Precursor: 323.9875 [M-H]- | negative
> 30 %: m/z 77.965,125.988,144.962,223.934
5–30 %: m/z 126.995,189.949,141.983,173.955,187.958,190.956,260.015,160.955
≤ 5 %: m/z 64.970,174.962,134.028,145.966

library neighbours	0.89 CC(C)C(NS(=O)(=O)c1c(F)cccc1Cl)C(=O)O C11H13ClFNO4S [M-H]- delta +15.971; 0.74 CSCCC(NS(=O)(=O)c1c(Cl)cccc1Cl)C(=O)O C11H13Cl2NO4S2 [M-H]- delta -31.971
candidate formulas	C11H13Cl2NO4S (+1.7 ppm), C8H12N3O5PS2 (-2.5 ppm), C9H12ClN3O4S2 (-3.1 ppm), C9H9ClFN3O5S (+3.8 ppm), C7H8F5N3O2S2 (-9.3 ppm); 89 CHNOPSFCl formulas within 10 ppm
formula	C11H13Cl2NO4S
fragments	260.015 C10H11ClNO3S-; 223.934 C6H4Cl2NO2S-; 187.958 C6H3ClNO2S-; 144.962 C6H3Cl2-; 77.965 NO2S-
smiles	Clc1cccc(Cl)c1S(=O)(=O)NC(C(=O)O)C(C)C
instrument	Bruker timsTOF Pro 2
collision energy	40 eV
ccs	160.7
